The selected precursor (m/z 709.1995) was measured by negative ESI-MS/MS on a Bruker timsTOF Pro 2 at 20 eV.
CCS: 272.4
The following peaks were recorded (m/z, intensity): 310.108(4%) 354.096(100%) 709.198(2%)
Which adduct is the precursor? [2M-H]-. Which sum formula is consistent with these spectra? C17H16F3NO4. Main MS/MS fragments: 354.096 C17H15F3NO4-.
